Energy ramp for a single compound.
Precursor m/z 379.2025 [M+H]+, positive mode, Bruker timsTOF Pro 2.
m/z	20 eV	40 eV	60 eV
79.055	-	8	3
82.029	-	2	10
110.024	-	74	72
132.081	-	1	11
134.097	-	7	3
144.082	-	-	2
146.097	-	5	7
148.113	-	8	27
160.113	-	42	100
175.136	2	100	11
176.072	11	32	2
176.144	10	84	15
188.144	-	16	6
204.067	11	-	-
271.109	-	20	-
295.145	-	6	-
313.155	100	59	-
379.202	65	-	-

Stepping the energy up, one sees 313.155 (C18H21N2O3+) lose its lead to 160.113 (C11H14N+).
Question: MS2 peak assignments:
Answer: 313.155 C18H21N2O3+, 271.109 C15H15N2O3+, 204.067 C11H10NO3+, 188.144 C13H18N+, 176.144 C12H18N+, 176.072 C10H10NO2+, 175.136 C12H17N+, 160.113 C11H14N+
Question: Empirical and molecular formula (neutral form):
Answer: C23H26N2O3
Question: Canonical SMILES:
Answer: C12C(=O)N(CC(=O)N3CCCc4cc(C(C)C)ccc43)C(=O)C1C1C=CC2C1
